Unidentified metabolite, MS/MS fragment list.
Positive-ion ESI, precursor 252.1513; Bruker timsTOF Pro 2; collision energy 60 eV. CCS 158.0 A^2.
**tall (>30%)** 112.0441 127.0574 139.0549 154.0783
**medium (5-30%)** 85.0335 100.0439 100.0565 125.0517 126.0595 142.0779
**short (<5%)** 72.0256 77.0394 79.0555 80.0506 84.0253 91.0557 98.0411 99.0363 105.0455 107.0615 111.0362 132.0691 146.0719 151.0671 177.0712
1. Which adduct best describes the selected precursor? [M+H]+
2. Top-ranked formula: C13H18FN3O
3. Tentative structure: C1N(c2ncnc(CC)c2F)CC12CCOCC2
